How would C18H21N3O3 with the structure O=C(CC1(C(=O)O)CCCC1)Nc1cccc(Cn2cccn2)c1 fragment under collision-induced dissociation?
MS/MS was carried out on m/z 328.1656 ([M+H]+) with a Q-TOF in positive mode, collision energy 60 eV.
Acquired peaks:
masses = [67.055, 77.039, 79.055, 81.070, 91.055, 104.050, 106.066, 107.050, 108.081, 132.045, 144.081];
heights = [0.17, 0.45, 0.59, 0.58, 0.50, 0.18, 1.00, 0.12, 0.13, 0.96, 0.20];
